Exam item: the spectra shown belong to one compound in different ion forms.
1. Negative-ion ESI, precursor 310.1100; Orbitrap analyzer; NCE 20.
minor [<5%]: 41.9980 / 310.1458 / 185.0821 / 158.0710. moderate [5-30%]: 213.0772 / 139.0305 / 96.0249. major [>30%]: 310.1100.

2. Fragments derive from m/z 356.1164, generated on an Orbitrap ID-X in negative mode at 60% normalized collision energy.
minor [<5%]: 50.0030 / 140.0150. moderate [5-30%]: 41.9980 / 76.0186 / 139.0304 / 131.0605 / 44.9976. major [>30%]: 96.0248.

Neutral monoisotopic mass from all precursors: 311.1173 from 310.1100 as [M-H]-; 311.1182 from 356.1164 as [M+HCOO]-.
Q: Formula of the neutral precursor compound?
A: C16H14FN5O
Q: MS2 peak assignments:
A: from the [M+HCOO]- precursor, 139.0304 C9H3N2-; 96.0248 C5H3FN-; 76.0186 C5H2N-; 50.0030 C3N-; 41.9980 CNO-
Q: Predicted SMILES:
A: O=C(NCc1cccnc1-c1cnn(C)c1)c1cncc(F)c1
